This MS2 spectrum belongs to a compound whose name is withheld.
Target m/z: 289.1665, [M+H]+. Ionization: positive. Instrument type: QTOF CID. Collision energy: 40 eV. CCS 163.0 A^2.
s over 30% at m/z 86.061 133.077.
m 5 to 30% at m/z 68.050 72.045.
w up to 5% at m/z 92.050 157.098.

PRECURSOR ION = C15H21N4O2+
FORMULA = C15H20N4O2
RDBE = 8
SMILES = Cc1nc2ccccc2n1CCNC(=O)C1CC(O)CN1
